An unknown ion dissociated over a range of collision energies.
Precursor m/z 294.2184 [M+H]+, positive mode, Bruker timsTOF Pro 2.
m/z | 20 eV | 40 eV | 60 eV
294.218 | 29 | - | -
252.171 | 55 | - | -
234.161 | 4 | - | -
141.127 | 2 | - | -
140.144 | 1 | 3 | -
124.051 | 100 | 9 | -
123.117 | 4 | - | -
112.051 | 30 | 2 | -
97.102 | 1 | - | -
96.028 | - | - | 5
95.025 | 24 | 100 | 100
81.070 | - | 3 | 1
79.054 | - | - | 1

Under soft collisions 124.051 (C5H6N3O+) leads; under hard collisions 95.025 (C4H3N2O+) leads.
fragments: 252.171 C13H22N3O2+, 124.051 C5H6N3O+, 112.051 C4H6N3O+, 95.025 C4H3N2O+
formula: C16H27N3O2
smiles: CC(C)n1nccc1C(=O)NCC1CCOC1C(C)(C)C
